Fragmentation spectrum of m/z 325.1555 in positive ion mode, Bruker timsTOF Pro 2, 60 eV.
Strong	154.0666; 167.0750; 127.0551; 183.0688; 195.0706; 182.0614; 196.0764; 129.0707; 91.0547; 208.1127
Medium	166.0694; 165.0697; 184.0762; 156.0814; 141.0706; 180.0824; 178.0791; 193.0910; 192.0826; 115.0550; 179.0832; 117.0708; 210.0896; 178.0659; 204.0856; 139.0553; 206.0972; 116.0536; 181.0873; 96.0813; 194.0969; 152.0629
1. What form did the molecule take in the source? [M+H]+
2. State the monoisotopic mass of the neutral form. 324.1474
3. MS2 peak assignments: 184.0762 C12H10NO+, 183.0688 C12H9NO+, 182.0614 C12H8NO+, 167.0750 C12H9N+, 154.0666 C11H8N+, 129.0707 C10H9+, 127.0551 C10H7+, 91.0547 C7H7+
4. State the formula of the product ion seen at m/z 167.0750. C12H9N+
5. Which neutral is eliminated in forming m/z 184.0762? C7H11NO2
6. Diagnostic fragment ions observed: 91.0547 = benzyl/tropylium
7. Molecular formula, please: C19H20N2O3
8. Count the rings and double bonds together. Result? 11
9. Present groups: carboxylic acid; amide; benzene ring; pyridine; pyrrolidine
10. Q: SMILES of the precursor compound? c1ccc(CCC2CCCN2C(=O)c2ccc(C(=O)O)nc2)cc1
